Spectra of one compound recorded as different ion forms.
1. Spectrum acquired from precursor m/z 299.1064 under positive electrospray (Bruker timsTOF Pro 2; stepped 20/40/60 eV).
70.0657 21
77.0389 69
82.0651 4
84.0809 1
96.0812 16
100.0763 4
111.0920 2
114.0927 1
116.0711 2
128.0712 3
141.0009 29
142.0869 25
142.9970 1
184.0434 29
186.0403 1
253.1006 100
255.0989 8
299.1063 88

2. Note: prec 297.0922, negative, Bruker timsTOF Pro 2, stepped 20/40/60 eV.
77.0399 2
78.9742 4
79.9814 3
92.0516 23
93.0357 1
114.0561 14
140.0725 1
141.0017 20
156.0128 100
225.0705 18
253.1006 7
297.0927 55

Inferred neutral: 298.0991 from 299.1064 as [M+H]+, 298.0995 from 297.0922 as [M-H]-
Q: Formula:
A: C13H18N2O4S
Q: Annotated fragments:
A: from the [M+H]+ precursor, 253.1006 C12H17N2O2S+; 184.0434 C8H10NO2S+; 142.0869 C7H12NO2+; 141.0009 C6H5O2S+; 77.0389 C6H5+
Q: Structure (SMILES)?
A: OC(=O)C1CCCN1CCNS(=O)(=O)c1ccccc1
